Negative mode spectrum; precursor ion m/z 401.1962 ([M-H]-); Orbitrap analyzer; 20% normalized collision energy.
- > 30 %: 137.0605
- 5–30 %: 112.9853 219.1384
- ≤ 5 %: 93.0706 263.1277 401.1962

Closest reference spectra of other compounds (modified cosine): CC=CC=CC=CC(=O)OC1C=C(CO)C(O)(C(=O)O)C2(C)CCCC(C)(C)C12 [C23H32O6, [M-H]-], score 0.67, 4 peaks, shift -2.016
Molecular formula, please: C23H30O6
Neutral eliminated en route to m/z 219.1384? C9H10O4
NPClassifier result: Terpenoids / Sesquiterpenoids / Drimane sesquiterpenoids
Exam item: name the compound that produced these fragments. Ustusoic acid B
Structure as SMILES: CC=CC=CC=CC(=O)OC1C=C(C=O)C(O)(C(=O)O)C2(C)CCCC(C)(C)C12
Where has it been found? Aspergillus ustus
